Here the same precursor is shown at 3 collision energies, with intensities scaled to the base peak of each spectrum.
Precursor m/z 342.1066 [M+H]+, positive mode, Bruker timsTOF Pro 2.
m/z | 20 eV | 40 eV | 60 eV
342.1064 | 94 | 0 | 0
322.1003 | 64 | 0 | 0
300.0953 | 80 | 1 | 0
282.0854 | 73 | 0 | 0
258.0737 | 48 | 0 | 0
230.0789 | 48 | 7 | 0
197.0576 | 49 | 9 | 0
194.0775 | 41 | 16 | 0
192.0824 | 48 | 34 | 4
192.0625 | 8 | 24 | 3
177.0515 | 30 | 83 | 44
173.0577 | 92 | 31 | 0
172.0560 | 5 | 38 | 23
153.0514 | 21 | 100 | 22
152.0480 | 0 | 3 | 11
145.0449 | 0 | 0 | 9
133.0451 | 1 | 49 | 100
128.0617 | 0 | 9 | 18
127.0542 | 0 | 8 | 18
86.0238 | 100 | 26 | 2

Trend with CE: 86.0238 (C3H4NO2+) dominant early, 133.0451 (C9H6F+) dominant late.
Question: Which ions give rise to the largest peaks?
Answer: 322.1003 C15H14F2N3O3+, 300.0953 C13H13F3N3O2+, 282.0854 C13H11F3N3O+, 258.0737 C12H11F3NO2+, 230.0789 C11H11F3NO+, 197.0576 C11H8F3+, 194.0775 C11H10F2N+, 192.0824 C11H11FNO+
Question: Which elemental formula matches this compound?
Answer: C15H14F3N3O3
Question: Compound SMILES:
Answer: C1C(O)CN(C(=O)c2noc(C)n2)C1c1ccccc1C(F)(F)F
